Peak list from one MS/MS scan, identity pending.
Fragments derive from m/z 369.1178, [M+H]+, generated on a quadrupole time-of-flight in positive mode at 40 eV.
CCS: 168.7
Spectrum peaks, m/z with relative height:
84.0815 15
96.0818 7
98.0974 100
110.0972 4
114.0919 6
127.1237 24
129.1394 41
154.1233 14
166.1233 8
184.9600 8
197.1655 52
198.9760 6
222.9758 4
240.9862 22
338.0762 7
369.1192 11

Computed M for [M+H]+: 369.1178 - 1.0073 = 368.1105
Allowing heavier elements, C17H25BrN2O2 fits at +1.6 ppm (RDBE 6).
Explaining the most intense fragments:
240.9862 C10H10BrO2+, loss of C7H16N2
197.1655 C11H21N2O+, loss of C6H5BrO
129.1394 C7H17N2+, loss of C10H9BrO2
127.1237 C7H15N2+, loss of C10H11BrO2
98.0974 C6H12N+, loss of C11H14BrNO2
Cleaved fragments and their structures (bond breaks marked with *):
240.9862 *C(=O)CCCOc1ccccc1Br
197.1655 *CCCC(=O)N1CCCC(CNC)C1
129.1394 *N1CCCC(CNC)C1
127.1237 *N1CCCC(CNC)C1
Taken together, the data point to CNCC1CCCN(C(=O)CCCOc2ccccc2Br)C1 (C17H25BrN2O2).
